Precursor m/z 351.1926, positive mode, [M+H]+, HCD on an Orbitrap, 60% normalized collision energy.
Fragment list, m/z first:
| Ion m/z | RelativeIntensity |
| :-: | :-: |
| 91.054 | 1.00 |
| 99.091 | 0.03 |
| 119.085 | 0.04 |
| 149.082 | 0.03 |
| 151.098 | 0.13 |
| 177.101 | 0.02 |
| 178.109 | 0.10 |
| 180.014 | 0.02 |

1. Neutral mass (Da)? 350.1855
2. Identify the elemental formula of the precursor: C19H23N6O+
3. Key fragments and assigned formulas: 119.085 C9H11+; 91.054 C7H7+
4. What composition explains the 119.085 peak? C9H11+
5. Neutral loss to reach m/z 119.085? C10H12N6O
6. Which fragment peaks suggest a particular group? 91.054 = benzyl/tropylium
7. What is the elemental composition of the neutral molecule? C19H22N6O
8. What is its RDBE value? 12
9. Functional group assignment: amide, aniline nitrogen, benzene ring, pyrazole, pyrimidine
10. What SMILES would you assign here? CCC(C(=O)Nc1cnn(-c2ncc(N(C)C)cn2)c1)c1ccccc1
